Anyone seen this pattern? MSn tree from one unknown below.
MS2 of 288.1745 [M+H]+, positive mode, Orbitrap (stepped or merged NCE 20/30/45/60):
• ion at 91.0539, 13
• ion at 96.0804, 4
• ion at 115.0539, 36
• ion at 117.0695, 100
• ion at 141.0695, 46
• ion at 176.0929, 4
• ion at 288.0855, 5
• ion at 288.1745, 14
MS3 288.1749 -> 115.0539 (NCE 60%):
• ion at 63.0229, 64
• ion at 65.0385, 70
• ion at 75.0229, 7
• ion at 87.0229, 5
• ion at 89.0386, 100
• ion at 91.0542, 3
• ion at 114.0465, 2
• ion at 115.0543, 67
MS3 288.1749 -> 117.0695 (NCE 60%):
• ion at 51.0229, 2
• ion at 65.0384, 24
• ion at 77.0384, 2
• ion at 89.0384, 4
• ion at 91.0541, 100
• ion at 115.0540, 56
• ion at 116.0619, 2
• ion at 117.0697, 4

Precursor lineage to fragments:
C21H22N+ -(C12H15N)-> C9H7+
C21H22N+ -(C12H13N)-> C9H9+
What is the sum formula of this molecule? C21H21N. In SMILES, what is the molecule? CN(CC=Cc1ccccc1)Cc1cccc2ccccc12. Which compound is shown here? Naftifine.
